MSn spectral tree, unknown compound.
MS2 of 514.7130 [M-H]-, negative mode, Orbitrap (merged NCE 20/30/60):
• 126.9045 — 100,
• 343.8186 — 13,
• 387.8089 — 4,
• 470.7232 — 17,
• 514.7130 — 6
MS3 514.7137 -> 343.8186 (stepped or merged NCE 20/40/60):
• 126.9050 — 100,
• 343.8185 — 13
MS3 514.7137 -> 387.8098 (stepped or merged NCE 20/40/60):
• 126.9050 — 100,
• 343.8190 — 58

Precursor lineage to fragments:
C7H2I3O3- -(CIO2)-> C6H2I2O-
C7H2I3O3- -(I)-> C7H2I2O3-
Chemical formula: C7H3I3O3
What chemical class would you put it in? Benzene and substituted derivatives / Benzoic acids and derivatives
Deduced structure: O=C(O)c1c(I)cc(I)c(O)c1I
Molecule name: 3-Hydroxy-2,4,6-triiodobenzoic acid
